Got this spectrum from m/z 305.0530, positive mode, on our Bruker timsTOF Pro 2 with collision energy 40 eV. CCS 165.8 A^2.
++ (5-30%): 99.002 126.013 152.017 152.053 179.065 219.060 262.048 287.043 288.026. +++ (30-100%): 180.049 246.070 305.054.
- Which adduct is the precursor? [M+H]+
- Neutral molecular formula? C13H12N4OS2
- Top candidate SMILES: O=c1[nH]c(Cc2cnsn2)nc2sc3c(c12)CCCC3
- Title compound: 5-[(1,2,5-thiadiazol-3-yl)methyl]-8-thia-4,6-diazatricyclo[7.4.0.0,2,7]trideca-1(9),2(7),5-trien-3-one
